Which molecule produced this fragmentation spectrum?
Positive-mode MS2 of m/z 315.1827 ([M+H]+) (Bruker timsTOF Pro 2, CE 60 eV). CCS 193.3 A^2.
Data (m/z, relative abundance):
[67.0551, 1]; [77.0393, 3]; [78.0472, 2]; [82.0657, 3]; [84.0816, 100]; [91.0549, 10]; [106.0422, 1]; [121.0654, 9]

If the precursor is [M+H]+, then M = 315.1827 - 1.0073 = 314.1754 Da.
My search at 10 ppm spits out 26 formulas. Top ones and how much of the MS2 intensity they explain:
C10H22N10S +1.5 ppm, 100%
C17H22N4O2 +3.7 ppm, 100%
C12H23ClN8 +6.4 ppm, 100%
Fragment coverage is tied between C17H22N4O2 and C10H22N10S; the assignment is C17H22N4O2 (+3.7 ppm, RDBE 9).
With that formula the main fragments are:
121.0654 C8H9O+, loss of C9H14N4O
91.0549 C7H7+, loss of C10H16N4O2; benzyl/tropylium
84.0816 C5H10N+, loss of C12H13N3O2; tetrahydropyridinium (piperidine type)
82.0657 C5H8N+, loss of C12H15N3O2
77.0393 C6H5+, loss of C11H18N4O2; phenyl
Fragment-to-structure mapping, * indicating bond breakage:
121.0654 *Cc1cccc(OC)c1
91.0549 *Cc1cccc(*)c1
84.0816 *C1CCCNC1
82.0657 *C1CCCNC1
Annotation: COc1cccc(CNC(=O)c2cnn(C3CCCNC3)c2)c1, C17H22N4O2
